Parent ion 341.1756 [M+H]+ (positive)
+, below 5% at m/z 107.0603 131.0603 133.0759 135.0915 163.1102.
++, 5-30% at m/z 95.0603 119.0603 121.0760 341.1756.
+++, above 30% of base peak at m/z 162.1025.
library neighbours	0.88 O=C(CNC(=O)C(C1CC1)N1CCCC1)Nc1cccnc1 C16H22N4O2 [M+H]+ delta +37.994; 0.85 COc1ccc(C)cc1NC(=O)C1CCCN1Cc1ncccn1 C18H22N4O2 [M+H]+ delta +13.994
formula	C22H20N4
precursor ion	C22H21N4+
fragments	163.1102 C9H13N3+; 162.1025 C9H12N3+; 121.0760 C7H9N2+; 119.0603 C7H7N2+; 107.0603 C6H7N2+; 95.0603 C5H7N2+
smiles	c1ccc(N2CCN(N=C3c4ccccc4-c4ccccc43)CC2)nc1
instrument	Orbitrap ID-X
collision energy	NCE 20%
